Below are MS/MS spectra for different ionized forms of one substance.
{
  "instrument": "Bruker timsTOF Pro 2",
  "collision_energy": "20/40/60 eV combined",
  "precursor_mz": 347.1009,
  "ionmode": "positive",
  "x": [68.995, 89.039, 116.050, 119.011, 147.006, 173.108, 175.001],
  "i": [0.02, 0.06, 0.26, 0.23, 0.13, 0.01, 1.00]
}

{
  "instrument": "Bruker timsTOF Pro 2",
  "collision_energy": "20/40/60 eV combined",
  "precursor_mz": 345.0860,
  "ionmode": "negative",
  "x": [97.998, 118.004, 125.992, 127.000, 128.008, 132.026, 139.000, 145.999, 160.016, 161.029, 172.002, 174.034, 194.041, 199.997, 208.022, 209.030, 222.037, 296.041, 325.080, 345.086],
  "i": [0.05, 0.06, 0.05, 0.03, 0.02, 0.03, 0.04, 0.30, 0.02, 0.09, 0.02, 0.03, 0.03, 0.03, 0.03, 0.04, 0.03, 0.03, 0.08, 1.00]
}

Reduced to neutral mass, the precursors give 346.0936 from 347.1009 as [M+H]+; 346.0933 from 345.0860 as [M-H]-.
What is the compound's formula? C18H13F3N2O2. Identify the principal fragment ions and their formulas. from the [M-H]- precursor, 325.080 C18H11F2N2O2-, 208.022 C10H4F2NO2-, 145.999 C6HF3O-, 139.000 C7HF2O-, 118.004 C5HF3-. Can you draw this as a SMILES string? N#Cc1ccc(CN(C(=O)c2cc(F)c(F)c(O)c2F)C2CC2)cc1.
